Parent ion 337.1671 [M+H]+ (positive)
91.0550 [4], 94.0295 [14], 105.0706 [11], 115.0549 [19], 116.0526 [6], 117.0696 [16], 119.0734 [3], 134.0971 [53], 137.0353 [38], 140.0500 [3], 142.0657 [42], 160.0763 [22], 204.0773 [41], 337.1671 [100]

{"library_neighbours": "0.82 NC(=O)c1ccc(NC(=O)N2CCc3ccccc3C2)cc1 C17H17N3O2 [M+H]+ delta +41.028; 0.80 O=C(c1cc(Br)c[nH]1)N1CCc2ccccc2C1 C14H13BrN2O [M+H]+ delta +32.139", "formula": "C19H20N4O2", "fragments": "204.0773 C10H10N3O2+, 160.0763 C10H10NO+, 142.0657 C10H8N+, 137.0353 C6H5N2O2+, 134.0971 C9H12N+, 117.0696 C9H9+, 115.0549 C9H7+, 94.0295 C5H4NO+", "groups": "nitrile, urea, benzene ring, pyridine", "smiles": "N#CCCCOc1cccnc1NC(=O)N1CCc2ccccc2C1", "instrument": "Bruker timsTOF Pro 2", "collision_energy": "20/40/60 eV combined", "ccs": "181.7"}
